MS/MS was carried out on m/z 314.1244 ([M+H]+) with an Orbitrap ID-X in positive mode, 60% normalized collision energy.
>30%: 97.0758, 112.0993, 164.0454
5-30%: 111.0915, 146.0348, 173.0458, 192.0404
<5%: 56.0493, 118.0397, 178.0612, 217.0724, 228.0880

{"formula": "C15H15N5O3", "smiles": "O=C(c1cc2c(=O)nc[nH]c2cn1)N1CCN(C2CC2)C(=O)C1"}
